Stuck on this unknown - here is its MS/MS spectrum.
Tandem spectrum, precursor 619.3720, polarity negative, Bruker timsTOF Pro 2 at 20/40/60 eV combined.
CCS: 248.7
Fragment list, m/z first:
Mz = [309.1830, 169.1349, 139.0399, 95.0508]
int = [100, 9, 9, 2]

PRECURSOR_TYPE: [2M-H]-
Monoisotopic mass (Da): 310.1893
Assign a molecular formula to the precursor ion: C32H51N4O8-
Main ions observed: 309.1830 C16H25N2O4-, 169.1349 C9H17N2O-, 139.0399 C7H7O3-
How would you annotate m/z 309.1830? C16H25N2O4-
Which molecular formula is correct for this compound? C16H26N2O4
RDB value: 5
Key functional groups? carboxylic acid; amide; piperazine
Proper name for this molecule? 2-(1-{2-[4-(2,2-dimethylpropanoyl)piperazin-1-yl]-2-oxoethyl}cyclopropyl)acetic acid
Please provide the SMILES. CC(C)(C)C(=O)N1CCN(C(=O)CC2(CC(=O)O)CC2)CC1
